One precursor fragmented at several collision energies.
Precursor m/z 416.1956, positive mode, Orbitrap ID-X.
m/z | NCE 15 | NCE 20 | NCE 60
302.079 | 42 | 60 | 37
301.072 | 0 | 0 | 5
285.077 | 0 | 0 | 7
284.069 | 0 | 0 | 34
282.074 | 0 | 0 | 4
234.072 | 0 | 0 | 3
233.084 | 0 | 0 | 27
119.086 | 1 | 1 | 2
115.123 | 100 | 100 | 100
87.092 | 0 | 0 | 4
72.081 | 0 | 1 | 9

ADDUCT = [M+H]+
FORMULA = C23H24F3N3O
SMILES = CCN1CCN(C(c2ccc(C(F)(F)F)cc2)c2ccc3cccnc3c2O)CC1
